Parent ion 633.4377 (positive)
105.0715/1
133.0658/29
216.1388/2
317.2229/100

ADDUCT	[2M+H]+
FORMULA	C19H28N2O2
PRECURSOR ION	C38H57N4O4+
RDBE	7
SMILES	Cc1cccc(C(=O)N2CCC(N3CCOCC3C)CC2)c1C
NAME	4-[1-(2,3-dimethylbenzoyl)piperidin-4-yl]-3-methylmorpholine
INSTRUMENT	Bruker timsTOF Pro 2
COLLISION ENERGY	20/40/60 eV combined
CCS	265.0
